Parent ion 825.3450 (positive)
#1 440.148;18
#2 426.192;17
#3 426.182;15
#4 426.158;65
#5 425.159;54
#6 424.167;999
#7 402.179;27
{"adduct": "[2M+Na]+", "formula": "C21H27N3O3S", "precursor_ion": "C42H54N6NaO6S2+", "instrument": "Bruker timsTOF Pro 2", "collision_energy": "20 eV", "ccs": "285.6"}
